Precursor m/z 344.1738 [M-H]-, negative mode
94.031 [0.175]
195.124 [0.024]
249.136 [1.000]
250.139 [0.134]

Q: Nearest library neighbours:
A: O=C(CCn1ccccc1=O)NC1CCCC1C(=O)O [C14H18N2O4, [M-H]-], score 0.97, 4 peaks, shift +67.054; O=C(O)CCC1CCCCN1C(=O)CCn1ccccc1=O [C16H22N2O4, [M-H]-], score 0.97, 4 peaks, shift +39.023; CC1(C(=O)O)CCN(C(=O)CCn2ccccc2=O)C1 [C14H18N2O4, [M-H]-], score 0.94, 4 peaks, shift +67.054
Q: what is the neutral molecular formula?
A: C17H23N5O3
Q: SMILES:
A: CC(C)c1n[nH]c(C2CN(C(=O)CCn3ccccc3=O)CCO2)n1
Q: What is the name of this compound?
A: 1-(3-oxo-3-{2-[3-(propan-2-yl)-1H-1,2,4-triazol-5-yl]morpholin-4-yl}propyl)-1,2-dihydropyridin-2-one
Q: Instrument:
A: Bruker timsTOF Pro 2
Q: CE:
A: 20 eV
Q: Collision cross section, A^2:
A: 182.1
